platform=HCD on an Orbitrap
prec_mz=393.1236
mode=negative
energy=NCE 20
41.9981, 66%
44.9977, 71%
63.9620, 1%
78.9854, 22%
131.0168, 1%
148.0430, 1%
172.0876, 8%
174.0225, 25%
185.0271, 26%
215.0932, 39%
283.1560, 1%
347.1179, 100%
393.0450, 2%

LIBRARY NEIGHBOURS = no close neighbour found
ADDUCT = [M+HCOO]-
NEUTRAL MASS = 348.1256
FORMULA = C16H20N4O3S
DIAGNOSTIC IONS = 41.9981 = cyanate
SMILES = Cc1cc(NC(=O)NC2(C)CCS(=O)(=O)C2)nn1-c1ccccc1
